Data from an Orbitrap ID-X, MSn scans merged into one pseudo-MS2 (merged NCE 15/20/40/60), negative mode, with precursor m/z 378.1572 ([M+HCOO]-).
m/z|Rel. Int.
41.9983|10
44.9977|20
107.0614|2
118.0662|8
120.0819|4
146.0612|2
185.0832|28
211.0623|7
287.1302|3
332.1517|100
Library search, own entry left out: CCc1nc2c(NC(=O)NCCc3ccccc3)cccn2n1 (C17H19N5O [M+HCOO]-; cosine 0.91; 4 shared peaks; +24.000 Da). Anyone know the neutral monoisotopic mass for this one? 333.1590. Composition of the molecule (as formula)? C19H19N5O. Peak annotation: 332.1517 C19H18N5O-; 185.0832 C10H9N4-; 41.9983 CNO-. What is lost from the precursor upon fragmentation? CH2O2 (formic acid from the adduct) to 332.1517. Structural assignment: Cc1cncc(CCC(=O)Nc2ccc(Nc3ncccn3)cc2)c1.
